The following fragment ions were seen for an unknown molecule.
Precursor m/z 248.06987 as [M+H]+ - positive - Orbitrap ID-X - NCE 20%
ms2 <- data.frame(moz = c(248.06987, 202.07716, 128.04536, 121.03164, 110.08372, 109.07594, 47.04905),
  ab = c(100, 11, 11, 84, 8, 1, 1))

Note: [M+H]+ assumed; M = 248.06987 - 1.0073 = 247.0626 Da.
Mass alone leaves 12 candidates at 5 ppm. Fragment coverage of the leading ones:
C8H13N3O4S -0.3 ppm, 100%
C6H7F2N7O2 -1.4 ppm, 93%
C7H11FN5O2P -3.4 ppm, 100%
Tie-break: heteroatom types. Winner C8H13N3O4S (-0.3 ppm, RDBE 4); runner-up C7H11FN5O2P needs more element kinds.
Explaining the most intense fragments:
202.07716 C8H14N2O2S+, loss of a nitro radical (NO2)
128.04536 C4H6N3O2+, loss of C4H8O2S
121.03164 C4H9O2S+, loss of C4H5N3O2
110.08372 C6H10N2+, loss of C2H4NO4S
Portions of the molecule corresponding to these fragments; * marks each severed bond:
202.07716 *c1cnc(C)n1CCS(=O)(=O)CC
128.04536 *n1c([N+](=O)[O-])cnc1C
121.03164 *CCS(=O)(=O)CC
110.08372 *CCn1c(*)cnc1C
Likely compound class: Imidazoles
Which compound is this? tinidazole, C8H13N3O4S, SMILES CCS(=O)(=O)CCn1c([N+](=O)[O-])cnc1C.
